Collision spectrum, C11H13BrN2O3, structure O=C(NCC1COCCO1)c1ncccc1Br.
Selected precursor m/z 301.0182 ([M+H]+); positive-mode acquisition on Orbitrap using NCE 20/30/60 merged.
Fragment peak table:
S [>30%]: 57.033 [C3H5O+]; 173.955; 201.950; 301.018 [C11H14BrN2O3+] | M [5-30%]: 45.033 [C2H5O+]; 99.044 [C5H7O2+]; 101.060 [C5H9O2+]; 155.944 [C5H3BrN+]; 200.966 [C6H6BrN2O+]; 212.966 [C7H6BrN2O+]; 238.982 [C9H8BrN2O+]; 283.008 [C11H12BrN2O2+]
